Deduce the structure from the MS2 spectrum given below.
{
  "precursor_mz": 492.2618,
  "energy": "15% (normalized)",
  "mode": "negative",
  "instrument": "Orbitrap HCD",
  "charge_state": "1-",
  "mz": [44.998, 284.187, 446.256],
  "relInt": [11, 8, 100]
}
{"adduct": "[M+HCOO]-", "neutral_losses": "CH2O2 (formic acid from the adduct) to 446.256", "formula": "C26H33N5O2", "smiles": "CCOc1ccc(CC(=O)N2CCC3(CC2)Nc2cccnc2N=C3NC2CCCC2)cc1", "name": "1-[3'-(CYCLOPENTYLAMINO)-1'H-SPIRO[PIPERIDINE-4,2'-PYRIDO[2,3-B]PYRAZIN]-1-YL]-2-(4-ETHOXYPHENYL)ETHAN-1-ONE"}
